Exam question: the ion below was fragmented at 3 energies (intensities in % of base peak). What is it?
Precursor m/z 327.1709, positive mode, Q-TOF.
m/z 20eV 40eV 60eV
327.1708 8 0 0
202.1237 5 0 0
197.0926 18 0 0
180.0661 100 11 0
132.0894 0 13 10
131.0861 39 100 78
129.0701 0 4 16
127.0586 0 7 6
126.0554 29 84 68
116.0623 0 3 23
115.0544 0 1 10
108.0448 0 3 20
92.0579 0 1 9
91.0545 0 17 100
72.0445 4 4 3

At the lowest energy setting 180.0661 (C9H10NO3+) is the base peak; at the highest, 91.0545 (C7H7+) is.
{"adduct": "[M+H]+", "formula": "C19H22N2O3", "smiles": "Cc1cc(O)cc(=O)n1CCC(=O)NC1c2ccccc2CC1C"}
